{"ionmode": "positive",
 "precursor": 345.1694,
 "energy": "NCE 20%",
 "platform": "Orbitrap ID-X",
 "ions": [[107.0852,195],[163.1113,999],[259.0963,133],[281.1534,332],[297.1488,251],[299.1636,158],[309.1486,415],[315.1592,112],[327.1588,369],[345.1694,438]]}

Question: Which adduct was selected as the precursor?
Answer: [M+H-H2O]+
Question: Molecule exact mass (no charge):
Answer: 362.1729
Question: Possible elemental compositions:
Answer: C20H26O6 (-0.7 ppm), C12H28ClFN4O5 (-1.5 ppm), C11H28F2N6OS2 (-2.0 ppm), C15H26F4O5 (+2.9 ppm), C21H27FO2S (+3.1 ppm); 33 CHNOPSFCl formulas within 5 ppm
Question: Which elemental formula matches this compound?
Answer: C20H26O6
Question: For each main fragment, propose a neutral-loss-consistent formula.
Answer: 327.1588 C20H23O4+; 309.1486 C20H21O3+; 299.1636 C19H23O3+; 297.1488 C19H21O3+; 281.1534 C19H21O2+; 259.0963 C15H15O4+; 163.1113 C11H15O+; 107.0852 C8H11+
Question: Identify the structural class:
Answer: Lipids and lipid-like molecules > Prenol lipids
Question: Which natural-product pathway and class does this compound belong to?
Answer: Terpenoids > Diterpenoids
Question: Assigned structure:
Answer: C=C1C(=O)C23CC1CC(O)C2C12COC(O)C1C(C)(C)CCC2OC3=O
Question: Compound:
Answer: Nodosin
Question: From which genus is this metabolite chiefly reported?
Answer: Isodon
